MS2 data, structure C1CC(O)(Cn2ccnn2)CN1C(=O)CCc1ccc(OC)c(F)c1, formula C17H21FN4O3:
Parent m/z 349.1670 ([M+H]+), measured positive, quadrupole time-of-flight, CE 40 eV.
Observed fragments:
<peaks>
mz 139.0563 abundance 1.000 id C8H8FO+
mz 100.0764 abundance 0.291 id C5H10NO+
mz 169.1094 abundance 0.200
mz 82.0658 abundance 0.190 id C5H8N+
mz 153.0726 abundance 0.025 id C9H10FO+
mz 141.1038 abundance 0.023
mz 109.0453 abundance 0.020 id C7H6F+
mz 105.0346 abundance 0.020
</peaks>
